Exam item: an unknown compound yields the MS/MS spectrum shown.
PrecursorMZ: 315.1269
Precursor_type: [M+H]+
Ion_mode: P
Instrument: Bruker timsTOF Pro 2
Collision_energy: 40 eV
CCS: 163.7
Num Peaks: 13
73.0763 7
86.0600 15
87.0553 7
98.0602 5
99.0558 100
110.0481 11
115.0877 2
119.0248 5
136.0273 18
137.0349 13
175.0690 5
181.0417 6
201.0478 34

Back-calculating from [M+H]+, 315.1269 - 1.0073 yields a neutral mass of 314.1196 Da.
Mass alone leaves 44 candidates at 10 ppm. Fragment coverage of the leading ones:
C14H20FN2O3P +0.2 ppm, 100%
C15H20ClFN2O2 -0.4 ppm, 100%
C13H16F2N4O3 +1.8 ppm, 100%
C10H21Cl2FN6 +2.4 ppm, 99%
C17H19N2O2P +3.8 ppm, 100%
Tie-break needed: C13H16F2N4O3 = C17H19N2O2P on fragment coverage. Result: C13H16F2N4O3 (+1.8 ppm, RDBE 7).
Top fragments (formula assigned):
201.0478 C8H7F2N2O2+, loss of C5H10N2O
137.0349 C6H5N2O2+, loss of C7H12F2N2O
99.0558 C4H7N2O+, loss of C9H10F2N2O2
86.0600 C4H8NO+, loss of C9H9F2N3O2
73.0763 C3H9N2+, loss of C10H8F2N2O3
Observed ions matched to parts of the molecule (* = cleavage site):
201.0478 *C(=O)Nc1cccnc1OCC(F)F
137.0349 *Oc1ncccc1NC(*)=O
The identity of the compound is O=C1CCN(C(=O)Nc2cccnc2OCC(F)F)CCN1, formula C13H16F2N4O3.
